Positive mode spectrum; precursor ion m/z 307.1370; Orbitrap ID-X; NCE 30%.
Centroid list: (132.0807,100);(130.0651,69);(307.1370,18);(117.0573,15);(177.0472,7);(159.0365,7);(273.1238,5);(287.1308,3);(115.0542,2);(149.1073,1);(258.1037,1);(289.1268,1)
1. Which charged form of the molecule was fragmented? [M+H]+
2. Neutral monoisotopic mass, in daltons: 306.1292
3. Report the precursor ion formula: C15H17F2N4O+
4. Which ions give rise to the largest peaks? 159.0365 C6H5F2N2O+, 132.0807 C9H10N+, 130.0651 C9H8N+
5. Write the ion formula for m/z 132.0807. C9H10N+
6. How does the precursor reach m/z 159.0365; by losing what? C9H12N2
7. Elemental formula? C15H16F2N4O
8. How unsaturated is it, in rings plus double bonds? 9
9. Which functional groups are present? amide, pyridine, pyrazole
10. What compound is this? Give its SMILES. c1ccncc1C(NC(=O)c1cc(C(F)F)n(C)n1)C1CC1
